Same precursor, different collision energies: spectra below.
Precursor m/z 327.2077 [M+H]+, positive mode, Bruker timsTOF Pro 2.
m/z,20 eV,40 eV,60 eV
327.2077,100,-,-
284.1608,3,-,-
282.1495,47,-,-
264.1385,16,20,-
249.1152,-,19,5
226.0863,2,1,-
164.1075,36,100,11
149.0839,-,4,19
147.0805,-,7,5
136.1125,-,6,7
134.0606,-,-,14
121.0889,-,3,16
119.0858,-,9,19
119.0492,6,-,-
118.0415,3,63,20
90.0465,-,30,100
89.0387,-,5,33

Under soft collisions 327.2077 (C20H27N2O2+) leads; under hard collisions 90.0465 (C7H6+) leads.
- Major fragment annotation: 282.1495 C18H20NO2+; 264.1385 C18H18NO+; 249.1152 C17H15NO+; 164.1075 C10H14NO+; 149.0839 C9H11NO+; 134.0606 C8H8NO+; 121.0889 C8H11N+; 119.0858 C9H11+
- Write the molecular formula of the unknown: C20H26N2O2
- Name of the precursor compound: N-(5-tert-butyl-2-hydroxyphenyl)-4-[(dimethylamino)methyl]benzamide
- Proposed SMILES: CN(C)Cc1ccc(C(=O)Nc2cc(C(C)(C)C)ccc2O)cc1
